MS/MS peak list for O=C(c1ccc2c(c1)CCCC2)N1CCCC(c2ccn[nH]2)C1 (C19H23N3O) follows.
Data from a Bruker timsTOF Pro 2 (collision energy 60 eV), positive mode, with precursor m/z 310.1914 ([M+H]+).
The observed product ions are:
91.055, 1000; 131.086, 381; 159.081, 377; 116.063, 318; 129.071, 209; 115.055, 124; 103.055, 51; 128.063, 51
